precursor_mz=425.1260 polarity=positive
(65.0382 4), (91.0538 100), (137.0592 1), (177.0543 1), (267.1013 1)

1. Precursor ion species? [M+H]+
2. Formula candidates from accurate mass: C23H21ClN2O4 (-0.6 ppm), C24H16F4N2O (-2.7 ppm), C21H26ClO5P (-4.5 ppm); 120 CHNOPSFCl formulas within 5 ppm
3. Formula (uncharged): C23H21ClN2O4
4. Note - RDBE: 14
5. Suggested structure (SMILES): COc1cccc(C=NNC(=O)COc2ccc(Cl)cc2)c1OCc1ccccc1
6. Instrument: Orbitrap ID-X
7. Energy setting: NCE 60%
